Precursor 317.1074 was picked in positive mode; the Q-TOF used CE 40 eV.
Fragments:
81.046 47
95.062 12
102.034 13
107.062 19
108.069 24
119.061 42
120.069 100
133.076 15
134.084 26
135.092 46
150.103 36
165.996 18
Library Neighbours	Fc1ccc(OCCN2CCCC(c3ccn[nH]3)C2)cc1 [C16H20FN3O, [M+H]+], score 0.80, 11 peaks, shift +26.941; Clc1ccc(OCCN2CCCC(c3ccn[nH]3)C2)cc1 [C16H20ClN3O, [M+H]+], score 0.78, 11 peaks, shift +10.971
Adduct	[M+H]+
Formula	C15H16N4O2S
Precursor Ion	C15H17N4O2S+
Fragments	150.103 C8H12N3+; 135.092 C8H11N2+; 134.084 C8H10N2+; 120.069 C7H8N2+; 119.061 C7H7N2+; 108.069 C6H8N2+; 107.062 C6H7N2+; 81.046 C4H5N2+
Smiles	C(#N)c1ccccc1S(=O)(=O)N1CCCC(c2ccn[nH]2)C1
